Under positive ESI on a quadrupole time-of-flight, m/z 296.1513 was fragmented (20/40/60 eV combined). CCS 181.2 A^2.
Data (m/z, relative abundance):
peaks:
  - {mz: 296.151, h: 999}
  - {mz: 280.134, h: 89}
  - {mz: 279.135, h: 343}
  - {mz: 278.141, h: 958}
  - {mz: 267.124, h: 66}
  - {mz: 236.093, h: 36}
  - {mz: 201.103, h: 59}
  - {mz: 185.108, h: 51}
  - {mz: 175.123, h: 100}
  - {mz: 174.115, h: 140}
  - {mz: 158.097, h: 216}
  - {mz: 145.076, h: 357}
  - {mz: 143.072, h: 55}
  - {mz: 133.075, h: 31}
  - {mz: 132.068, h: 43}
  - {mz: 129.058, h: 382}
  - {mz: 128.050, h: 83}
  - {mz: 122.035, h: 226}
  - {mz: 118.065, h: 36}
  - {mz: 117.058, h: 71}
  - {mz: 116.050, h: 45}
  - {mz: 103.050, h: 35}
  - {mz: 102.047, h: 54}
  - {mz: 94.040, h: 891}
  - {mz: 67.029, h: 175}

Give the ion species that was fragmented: [M+H]+
Q: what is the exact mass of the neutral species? 295.1433
What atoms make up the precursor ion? C16H18N5O+
Write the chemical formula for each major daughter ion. 278.141 C16H16N5+, 129.058 C9H7N+, 94.040 C4H4N3+
Looking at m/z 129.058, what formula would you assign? C9H7N+
Determine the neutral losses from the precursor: H2O (water) to 278.141
Molecular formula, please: C16H17N5O
Q: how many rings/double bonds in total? 11
Which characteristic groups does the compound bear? amide; aniline nitrogen; benzene ring; indole
Compound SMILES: CCCn1ccc2cc(NC(=O)c3nccnc3N)ccc21
